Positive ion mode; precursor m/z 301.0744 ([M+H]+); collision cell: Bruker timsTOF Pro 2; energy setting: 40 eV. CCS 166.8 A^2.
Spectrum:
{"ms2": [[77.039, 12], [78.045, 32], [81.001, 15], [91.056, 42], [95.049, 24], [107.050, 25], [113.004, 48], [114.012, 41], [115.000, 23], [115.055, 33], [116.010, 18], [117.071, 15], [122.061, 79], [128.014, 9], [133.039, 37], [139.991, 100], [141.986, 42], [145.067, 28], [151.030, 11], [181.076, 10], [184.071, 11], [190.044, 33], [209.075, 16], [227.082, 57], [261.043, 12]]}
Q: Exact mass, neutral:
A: 300.0666
Q: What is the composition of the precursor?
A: C16H14ClN2O2+
Q: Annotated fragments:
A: 227.082 C13H11N2O2+, 139.991 C6H3ClNO+, 133.039 C7H5N2O+, 122.061 C7H8NO+, 115.055 C9H7+, 114.012 C5H5ClN+, 113.004 C8HO+, 91.056 C7H7+
Q: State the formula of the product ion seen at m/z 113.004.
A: C8HO+
Q: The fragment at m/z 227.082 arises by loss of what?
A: C3H3Cl
Q: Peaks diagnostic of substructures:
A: 91.056 = benzyl/tropylium
Q: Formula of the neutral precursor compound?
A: C16H13ClN2O2
Q: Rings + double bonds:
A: 11
Q: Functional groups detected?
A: amide, benzene ring, pyridine, aryl chloride, alkyne
Q: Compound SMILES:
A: C#CCOc1cccc(CNC(=O)c2ccncc2Cl)c1
Q: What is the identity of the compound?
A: 3-chloro-N-{[3-(prop-2-yn-1-yloxy)phenyl]methyl}pyridine-4-carboxamide
